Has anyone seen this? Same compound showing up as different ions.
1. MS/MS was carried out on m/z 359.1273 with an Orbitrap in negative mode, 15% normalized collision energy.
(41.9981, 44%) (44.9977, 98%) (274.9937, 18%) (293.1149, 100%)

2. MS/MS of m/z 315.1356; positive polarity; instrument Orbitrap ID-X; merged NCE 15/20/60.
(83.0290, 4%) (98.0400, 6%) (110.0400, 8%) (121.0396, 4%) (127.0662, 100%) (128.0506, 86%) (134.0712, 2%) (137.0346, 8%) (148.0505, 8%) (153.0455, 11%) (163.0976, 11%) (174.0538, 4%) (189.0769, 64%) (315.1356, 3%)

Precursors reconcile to 314.1291 from 359.1273 as [M+HCOO]-; 314.1283 from 315.1356 as [M+H]+.
1. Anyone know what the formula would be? C15H15FN6O
2. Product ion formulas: from the [M+H]+ precursor, 189.0769 C9H9N4O+, 163.0976 C8H11N4+, 153.0455 C7H6FN2O+, 148.0505 C7H6N3O+, 127.0662 C6H8FN2+
3. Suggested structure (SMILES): Cc1nn(C)c2ncc(NC(=O)NCc3ncccc3F)cc12
